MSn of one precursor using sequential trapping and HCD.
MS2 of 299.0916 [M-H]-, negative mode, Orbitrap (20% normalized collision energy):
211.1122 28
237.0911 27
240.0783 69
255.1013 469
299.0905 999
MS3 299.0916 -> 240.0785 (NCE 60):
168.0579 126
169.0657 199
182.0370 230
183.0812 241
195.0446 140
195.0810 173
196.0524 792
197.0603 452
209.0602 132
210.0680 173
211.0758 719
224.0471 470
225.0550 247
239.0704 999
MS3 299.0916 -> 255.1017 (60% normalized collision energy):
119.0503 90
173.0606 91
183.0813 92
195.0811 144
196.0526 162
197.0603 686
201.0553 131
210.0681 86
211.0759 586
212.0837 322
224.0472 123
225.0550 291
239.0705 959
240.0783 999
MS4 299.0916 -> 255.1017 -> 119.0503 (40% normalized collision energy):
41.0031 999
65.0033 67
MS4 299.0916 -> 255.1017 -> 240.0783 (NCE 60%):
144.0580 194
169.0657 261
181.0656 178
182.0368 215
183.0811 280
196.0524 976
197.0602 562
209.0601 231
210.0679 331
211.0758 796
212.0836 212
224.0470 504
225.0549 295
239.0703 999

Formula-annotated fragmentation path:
C17H15O5- -(C2H3O2)-> C15H12O3-
C17H15O5- -(CO2)-> C16H15O3- -(C8H8O2)-> C8H7O-
C17H15O5- -(CO2)-> C16H15O3- -(CH3)-> C15H12O3-
1. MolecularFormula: C17H16O5
2. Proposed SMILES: Cc1cc(O)c(C)c2c1Oc1c(C)c(O)cc(C)c1C(=O)O2
